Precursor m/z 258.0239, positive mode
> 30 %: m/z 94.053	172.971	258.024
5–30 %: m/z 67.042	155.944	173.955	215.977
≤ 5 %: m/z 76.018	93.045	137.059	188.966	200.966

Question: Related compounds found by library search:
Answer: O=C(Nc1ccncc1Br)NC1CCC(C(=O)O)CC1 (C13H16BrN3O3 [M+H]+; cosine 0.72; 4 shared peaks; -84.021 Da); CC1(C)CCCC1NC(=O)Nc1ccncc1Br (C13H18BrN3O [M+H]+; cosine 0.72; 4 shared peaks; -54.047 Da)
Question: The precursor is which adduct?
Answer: [M+H]+
Question: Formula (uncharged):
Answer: C9H12BrN3O
Question: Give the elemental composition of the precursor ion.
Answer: C9H13BrN3O+
Question: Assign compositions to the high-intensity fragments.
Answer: 215.977 C6H7BrN3O+, 172.971 C5H6BrN2+, 155.944 C5H3BrN+, 94.053 C5H6N2+, 76.018 C5H2N+, 67.042 C4H5N+
Question: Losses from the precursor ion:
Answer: C3H6 (propene) to 215.977
Question: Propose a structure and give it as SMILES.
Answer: CC(C)NC(=O)c1cc(N)ncc1Br
Question: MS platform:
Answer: Orbitrap ID-X
Question: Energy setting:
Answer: NCE 20/45/60 merged
